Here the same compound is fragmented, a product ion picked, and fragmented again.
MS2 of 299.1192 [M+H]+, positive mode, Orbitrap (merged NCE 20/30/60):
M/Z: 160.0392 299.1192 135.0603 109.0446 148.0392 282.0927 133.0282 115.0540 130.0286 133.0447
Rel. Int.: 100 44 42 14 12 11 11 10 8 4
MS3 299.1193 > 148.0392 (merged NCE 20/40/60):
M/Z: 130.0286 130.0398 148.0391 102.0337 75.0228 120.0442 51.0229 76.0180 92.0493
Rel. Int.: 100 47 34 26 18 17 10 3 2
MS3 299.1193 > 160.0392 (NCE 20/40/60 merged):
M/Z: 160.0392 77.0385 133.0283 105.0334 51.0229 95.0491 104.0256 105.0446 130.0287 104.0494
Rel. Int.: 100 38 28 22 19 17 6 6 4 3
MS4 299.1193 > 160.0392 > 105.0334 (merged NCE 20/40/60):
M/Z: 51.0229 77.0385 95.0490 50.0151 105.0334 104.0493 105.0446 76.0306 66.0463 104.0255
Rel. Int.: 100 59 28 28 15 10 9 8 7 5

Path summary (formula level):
C17H16FN2O2+ -(C9H10FN)-> C8H6NO2+
C17H16FN2O2+ -(C8H10FN)-> C9H6NO2+ -(C2HNO)-> C7H5O+
Chemical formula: C17H15FN2O2. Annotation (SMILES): NC(Cc1cccc(F)c1)CN1C(=O)c2ccccc2C1=O.
